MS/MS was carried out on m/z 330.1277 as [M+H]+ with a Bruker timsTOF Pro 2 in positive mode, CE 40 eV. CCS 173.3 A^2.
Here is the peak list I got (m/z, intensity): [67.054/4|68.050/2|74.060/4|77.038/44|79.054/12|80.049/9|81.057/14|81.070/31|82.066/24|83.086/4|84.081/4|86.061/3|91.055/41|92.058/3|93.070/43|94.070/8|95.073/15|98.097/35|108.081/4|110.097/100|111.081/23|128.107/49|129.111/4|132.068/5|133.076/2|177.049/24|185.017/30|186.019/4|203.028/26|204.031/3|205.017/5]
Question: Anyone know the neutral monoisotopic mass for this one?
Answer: 329.1198
Question: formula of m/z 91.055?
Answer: C7H7+
Question: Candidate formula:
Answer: C17H19N3O2S
Question: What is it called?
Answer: rac-3-[(2R,3S)-2-cyclopropyloxolan-3-yl]-1-(3-phenyl-1,2-thiazol-4-yl)urea
Question: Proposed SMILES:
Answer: O=C(Nc1csnc1-c1ccccc1)NC1CCOC1C1CC1
